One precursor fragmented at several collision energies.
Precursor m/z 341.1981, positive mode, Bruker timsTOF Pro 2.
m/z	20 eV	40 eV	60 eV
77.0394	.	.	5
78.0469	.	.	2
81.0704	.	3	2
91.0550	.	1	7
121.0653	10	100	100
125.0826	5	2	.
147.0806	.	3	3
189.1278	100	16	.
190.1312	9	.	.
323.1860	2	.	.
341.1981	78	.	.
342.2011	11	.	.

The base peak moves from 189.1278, C13H17O+, at the lowest energy to 121.0653, C8H9O+, at the highest.
{"adduct": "[M+H]+", "fragments": "189.1278 C13H17O+, 121.0653 C8H9O+", "formula": "C19H24N4O2", "smiles": "COc1ccc(C2(C(=O)NCc3nccc(N)n3)CCCCC2)cc1"}
